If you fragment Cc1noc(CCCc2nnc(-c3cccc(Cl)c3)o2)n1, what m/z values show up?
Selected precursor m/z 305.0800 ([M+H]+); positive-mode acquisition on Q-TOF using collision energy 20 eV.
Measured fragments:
s [above 30% of base peak]: 207.033 [C10H8ClN2O+],305.081 [C14H14ClN4O2+]
m [5-30%]: 99.056 [C4H7N2O+],111.056 [C5H7N2O+],195.033 [C9H8ClN2O+],221.048 [C11H10ClN2O+],249.043
w [below 5%]: 138.995
Collision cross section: 172.3
